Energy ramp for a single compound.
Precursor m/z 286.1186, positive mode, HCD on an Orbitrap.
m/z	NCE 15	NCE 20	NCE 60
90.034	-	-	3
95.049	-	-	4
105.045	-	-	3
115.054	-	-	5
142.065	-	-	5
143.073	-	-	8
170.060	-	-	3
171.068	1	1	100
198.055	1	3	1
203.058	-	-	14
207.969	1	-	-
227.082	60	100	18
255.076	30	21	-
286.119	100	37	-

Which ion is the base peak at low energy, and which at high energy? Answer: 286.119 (C15H16N3O3+) and 171.068 (C11H9NO+), respectively.
ADDUCT	[M+H]+
FORMULA	C15H15N3O3
SMILES	CNC(=O)CNC(=O)c1ccnc(Oc2ccccc2)c1
